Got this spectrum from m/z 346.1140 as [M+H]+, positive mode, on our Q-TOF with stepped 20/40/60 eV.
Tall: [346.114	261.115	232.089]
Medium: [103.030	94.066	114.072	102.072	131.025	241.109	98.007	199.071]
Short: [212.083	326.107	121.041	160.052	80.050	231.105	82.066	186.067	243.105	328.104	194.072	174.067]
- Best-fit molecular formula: C16H16FN5OS
- Structure, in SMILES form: N#Cc1ccc(C(=O)NCC2CC(F)CN2Cc2nccs2)nc1
- Proposed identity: 5-cyano-N-{[(2S,4S)-4-fluoro-1-[(1,3-thiazol-2-yl)methyl]pyrrolidin-2-yl]methyl}pyridine-2-carboxamide
